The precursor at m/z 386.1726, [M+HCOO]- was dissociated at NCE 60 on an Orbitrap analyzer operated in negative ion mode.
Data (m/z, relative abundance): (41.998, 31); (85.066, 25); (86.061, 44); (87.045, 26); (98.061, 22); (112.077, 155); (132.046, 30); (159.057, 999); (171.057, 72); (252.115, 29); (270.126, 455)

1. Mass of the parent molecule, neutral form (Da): 341.1739
2. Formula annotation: C19H23N3O3
3. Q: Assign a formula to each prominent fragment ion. 270.126 C15H16N3O2-, 171.057 C10H7N2O-, 159.057 C9H7N2O-, 112.077 C6H10NO-, 86.061 C4H8NO-
4. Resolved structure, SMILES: CCCC(=O)N1CCCC(C(=O)Nc2cccc3c(=O)[nH]ccc23)C1
